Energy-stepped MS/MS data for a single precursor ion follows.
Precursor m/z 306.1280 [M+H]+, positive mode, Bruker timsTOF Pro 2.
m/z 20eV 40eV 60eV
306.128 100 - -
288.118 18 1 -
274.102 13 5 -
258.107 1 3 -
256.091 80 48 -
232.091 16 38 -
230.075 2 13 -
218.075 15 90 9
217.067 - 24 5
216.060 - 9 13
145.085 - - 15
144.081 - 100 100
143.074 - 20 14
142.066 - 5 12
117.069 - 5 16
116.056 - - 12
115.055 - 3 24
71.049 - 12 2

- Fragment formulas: 288.118 C15H18N3OS+, 274.102 C14H16N3OS+, 256.091 C14H14N3S+, 232.091 C12H14N3S+, 230.075 C12H12N3S+, 218.075 C11H12N3S+, 216.060 C11H10N3S+, 117.069 C9H9+
- Deduce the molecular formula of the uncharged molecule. C15H19N3O2S
- SMILES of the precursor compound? COCC(O)CSc1n[nH]c(-c2ccc3c(c2)CCC3)n1
